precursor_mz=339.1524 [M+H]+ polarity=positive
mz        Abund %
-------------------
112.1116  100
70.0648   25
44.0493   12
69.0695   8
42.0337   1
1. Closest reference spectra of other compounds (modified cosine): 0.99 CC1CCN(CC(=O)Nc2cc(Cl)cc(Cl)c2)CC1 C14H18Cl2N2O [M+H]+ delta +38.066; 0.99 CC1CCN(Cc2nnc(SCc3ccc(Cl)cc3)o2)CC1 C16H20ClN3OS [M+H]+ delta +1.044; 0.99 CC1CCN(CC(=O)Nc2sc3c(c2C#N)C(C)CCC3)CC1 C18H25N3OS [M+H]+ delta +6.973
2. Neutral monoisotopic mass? 338.1453
3. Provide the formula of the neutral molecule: C20H22N2OS
4. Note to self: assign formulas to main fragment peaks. 112.1116 C7H14N+, 70.0648 C4H8N+, 69.0695 C5H9+, 44.0493 C2H6N+
5. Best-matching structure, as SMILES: CC1CCN(CC(=O)N2c3ccccc3Sc3ccccc32)CC1
6. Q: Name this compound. 10-[(4-methyl-1-piperidinyl)acetyl]-10H-phenothiazine
7. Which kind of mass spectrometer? Orbitrap ID-X
8. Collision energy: 60% (normalized)
